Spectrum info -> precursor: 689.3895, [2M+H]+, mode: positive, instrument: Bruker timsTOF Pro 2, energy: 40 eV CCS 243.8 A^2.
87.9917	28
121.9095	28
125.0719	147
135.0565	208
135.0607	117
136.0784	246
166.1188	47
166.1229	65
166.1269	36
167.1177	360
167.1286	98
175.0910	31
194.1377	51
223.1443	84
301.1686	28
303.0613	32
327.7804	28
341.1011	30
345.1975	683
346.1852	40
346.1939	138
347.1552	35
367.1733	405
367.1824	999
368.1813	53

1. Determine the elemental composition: C20H25FN2O2
2. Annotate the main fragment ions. 345.1975 C20H26FN2O2+; 167.1177 C9H15N2O+; 135.0607 C9H8F+
3. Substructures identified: amide, benzene ring, aryl fluoride
4. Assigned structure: c1cc(C2CC(N(C)C(=O)c3cccn3C(C)C)CCO2)ccc1F
